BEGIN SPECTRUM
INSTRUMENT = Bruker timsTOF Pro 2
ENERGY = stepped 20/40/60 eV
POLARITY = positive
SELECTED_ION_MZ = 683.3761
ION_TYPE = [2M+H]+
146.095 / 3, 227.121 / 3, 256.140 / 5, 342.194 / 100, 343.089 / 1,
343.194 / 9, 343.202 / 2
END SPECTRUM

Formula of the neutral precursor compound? C18H23N5O2
Fragment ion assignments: 342.194 C18H24N5O2+
Enter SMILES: COCc1n[nH]c(C2CN(C(=O)c3ccnc(C)c3)CC2C2CC2)n1
Name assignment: 4-[(3R,4R)-3-cyclopropyl-4-[3-(methoxymethyl)-1H-1,2,4-triazol-5-yl]pyrrolidine-1-carbonyl]-2-methylpyridine
